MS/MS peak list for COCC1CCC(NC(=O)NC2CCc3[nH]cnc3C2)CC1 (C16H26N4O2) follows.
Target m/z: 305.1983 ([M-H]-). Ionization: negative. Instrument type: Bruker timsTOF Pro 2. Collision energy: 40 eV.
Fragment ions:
81.046:23
93.046:21
117.045:8
117.055:3
119.062:84
134.073:4
136.087:100
167.118:5
CCS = 176.4
